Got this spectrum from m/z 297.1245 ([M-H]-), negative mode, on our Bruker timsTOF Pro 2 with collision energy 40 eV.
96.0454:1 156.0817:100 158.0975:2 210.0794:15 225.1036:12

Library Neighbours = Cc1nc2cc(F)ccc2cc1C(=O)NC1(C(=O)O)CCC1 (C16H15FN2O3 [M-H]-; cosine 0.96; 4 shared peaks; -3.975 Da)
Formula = C17H18N2O3
Precursor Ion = C17H17N2O3-
Fragments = 225.1036 C14H13N2O-, 210.0794 C13H10N2O-, 156.0817 C11H10N-
Smiles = c1c(C(=O)NC2(C(=O)O)CCC2)c(C)nc2cc(C)ccc12
